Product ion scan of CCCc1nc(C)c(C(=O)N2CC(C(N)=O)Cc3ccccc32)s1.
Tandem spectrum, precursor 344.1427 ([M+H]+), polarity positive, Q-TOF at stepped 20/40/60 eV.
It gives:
major	168.0487 [C8H10NOS+],344.1439 [C18H22N3O2S+],140.0535 [C7H10NS+]
moderate	70.9960,132.0814 [C9H10N+]
minor	130.0658 [C9H8N+],142.0673 [C7H12NS+],160.0766 [C10H10NO+],132.0451 [C8H6NO+],117.0580 [C8H7N+],87.0273
CCS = 177.6
